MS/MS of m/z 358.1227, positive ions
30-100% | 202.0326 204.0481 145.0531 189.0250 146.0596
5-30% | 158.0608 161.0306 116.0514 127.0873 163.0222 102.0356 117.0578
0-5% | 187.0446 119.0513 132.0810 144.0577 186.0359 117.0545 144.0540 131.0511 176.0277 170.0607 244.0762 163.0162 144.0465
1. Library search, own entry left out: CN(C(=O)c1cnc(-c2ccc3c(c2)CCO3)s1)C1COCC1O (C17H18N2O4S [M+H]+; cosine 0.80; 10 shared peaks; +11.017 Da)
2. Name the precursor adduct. [M+H]+
3. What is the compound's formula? C18H19N3O3S
4. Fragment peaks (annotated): 204.0481 C11H10NOS+, 202.0326 C11H8NOS+, 189.0250 C10H7NOS+
5. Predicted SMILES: CC1(C)C(=O)NCCN1C(=O)c1cnc(-c2ccc3c(c2)CCO3)s1
6. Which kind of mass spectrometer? Bruker timsTOF Pro 2
7. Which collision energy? 60 eV
8. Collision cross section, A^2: 260.6
